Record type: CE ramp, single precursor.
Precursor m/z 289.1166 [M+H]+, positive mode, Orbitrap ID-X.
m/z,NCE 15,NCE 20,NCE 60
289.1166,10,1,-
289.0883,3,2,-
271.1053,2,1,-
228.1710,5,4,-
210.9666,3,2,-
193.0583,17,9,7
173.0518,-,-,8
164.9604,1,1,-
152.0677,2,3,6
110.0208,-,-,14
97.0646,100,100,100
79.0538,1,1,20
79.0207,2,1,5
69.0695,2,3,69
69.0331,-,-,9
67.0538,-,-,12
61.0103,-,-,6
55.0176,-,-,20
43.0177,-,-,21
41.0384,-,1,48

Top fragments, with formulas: 193.0583 C7H8F3N2O+, 97.0646 C6H9O+, 79.0538 C6H7+, 69.0695 C5H9+, 67.0538 C5H7+, 55.0176 C3H3O+, 43.0177 C2H3O+, 41.0384 C3H5+. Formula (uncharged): C13H15F3N2O2. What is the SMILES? CC1(C)CC1C(=O)Nc1cccn(CC(F)(F)F)c1=O.
